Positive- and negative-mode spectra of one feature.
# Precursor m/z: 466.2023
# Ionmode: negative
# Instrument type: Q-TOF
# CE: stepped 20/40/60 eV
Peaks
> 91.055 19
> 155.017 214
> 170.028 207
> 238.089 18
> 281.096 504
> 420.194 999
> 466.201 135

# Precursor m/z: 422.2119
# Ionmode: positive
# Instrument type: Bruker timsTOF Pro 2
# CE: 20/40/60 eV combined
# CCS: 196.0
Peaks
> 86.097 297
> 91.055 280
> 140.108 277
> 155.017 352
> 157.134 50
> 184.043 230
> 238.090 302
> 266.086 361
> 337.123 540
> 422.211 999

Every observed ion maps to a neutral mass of 421.2041 from 466.2023 as [M+HCOO]-, 421.2046 from 422.2119 as [M+H]+.
FORMULA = C21H31N3O4S
FRAGMENTS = from the [M+H]+ precursor, 337.123 C16H21N2O4S+, 266.086 C13H16NO3S+, 238.090 C12H16NO2S+, 155.017 C7H7O2S+, 86.097 C5H12N+
SMILES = c1(S(=O)(=O)N2CCC(C(=O)NCCC(=O)N3CCCCC3)CC2)ccc(C)cc1
